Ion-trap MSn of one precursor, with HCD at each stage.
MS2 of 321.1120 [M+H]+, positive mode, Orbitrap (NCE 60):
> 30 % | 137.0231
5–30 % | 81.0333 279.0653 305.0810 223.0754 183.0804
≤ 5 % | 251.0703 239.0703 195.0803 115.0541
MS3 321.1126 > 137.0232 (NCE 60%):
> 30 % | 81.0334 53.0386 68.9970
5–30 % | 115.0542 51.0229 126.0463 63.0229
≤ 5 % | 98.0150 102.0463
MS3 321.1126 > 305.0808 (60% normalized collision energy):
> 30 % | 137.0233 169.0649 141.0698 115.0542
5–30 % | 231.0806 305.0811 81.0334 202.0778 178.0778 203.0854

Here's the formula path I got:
C20H17O4+ -(CH4)-> C19H13O4+
1. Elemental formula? C20H16O4
2. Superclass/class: Pyranoisoflavonoids
3. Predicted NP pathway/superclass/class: Shikimates and Phenylpropanoids; Isoflavonoids
4. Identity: Corylin
5. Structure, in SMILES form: CC1(C)C=Cc2cc(-c3coc4cc(O)ccc4c3=O)ccc2O1
6. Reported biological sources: Cullen corylifolium, Erythrina sigmoidea, Erythrina sacleuxii and others
